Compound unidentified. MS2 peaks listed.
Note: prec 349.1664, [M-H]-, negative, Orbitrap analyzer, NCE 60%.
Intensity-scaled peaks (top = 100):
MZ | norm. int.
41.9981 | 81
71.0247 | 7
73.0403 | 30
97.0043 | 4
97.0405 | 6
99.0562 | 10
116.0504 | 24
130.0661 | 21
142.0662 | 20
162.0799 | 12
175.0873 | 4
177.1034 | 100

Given [M-H]-, one obtains M = 349.1664 + 1.0073 = 350.1737 Da.
5 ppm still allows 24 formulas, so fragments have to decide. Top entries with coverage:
C20H22N4O2 -1.7 ppm, 75%
C13H19FN10O +2.7 ppm, 74%
C17H23FN4O3 -5.0 ppm, 75%
Coverage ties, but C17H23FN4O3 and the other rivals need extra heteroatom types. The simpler C20H22N4O2 is right (-1.7 ppm; RDBE 12).
Reading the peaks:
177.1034 C10H13N2O-, loss of C10H8N2O
142.0662 C10H8N-, loss of C10H13N3O2
130.0661 C9H8N-, loss of C11H13N3O2
116.0504 C8H6N-, loss of C12H15N3O2
99.0562 C4H7N2O-, loss of C16H14N2O
97.0405 C4H5N2O-, loss of C16H16N2O
73.0403 C2H5N2O-, loss of C18H16N2O
71.0247 C2H3N2O-, loss of C18H18N2O
41.9981 CNO-, loss of C19H21N3O; cyanate
Interpreted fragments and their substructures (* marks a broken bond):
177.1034 *NC(*)C(=O)NC(C)c1ccccc1
142.0662 *C(*)Cc1c[nH]c2ccccc12
130.0661 *Cc1c[nH]c2ccccc12
116.0504 *c1c[nH]c2ccccc12
ID: CC(NC(=O)C(Cc1c[nH]c2ccccc12)NC(N)=O)c1ccccc1  FORMULA: C20H22N4O2
